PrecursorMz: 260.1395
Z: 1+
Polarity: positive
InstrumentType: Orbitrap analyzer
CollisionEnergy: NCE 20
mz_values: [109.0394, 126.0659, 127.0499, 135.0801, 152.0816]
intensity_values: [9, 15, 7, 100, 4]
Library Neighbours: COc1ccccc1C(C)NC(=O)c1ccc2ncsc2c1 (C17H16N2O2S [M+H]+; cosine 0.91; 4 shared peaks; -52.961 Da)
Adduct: [M+H]+
Neutral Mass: 259.1321
Candidate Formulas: C6H19ClFN7O (-0.5 ppm), C14H17N3O2 (+0.6 ppm), C9H20F3N3S (-3.0 ppm), C9H18ClN7 (+3.9 ppm); 7 CHNOPSFCl formulas within 5 ppm
Formula: C14H17N3O2
Fragments: 135.0801 C9H11O+, 126.0659 C5H8N3O+, 109.0394 C5H5N2O+
Smiles: COc1ccc(C(C)NC(=O)c2ccn(C)n2)cc1
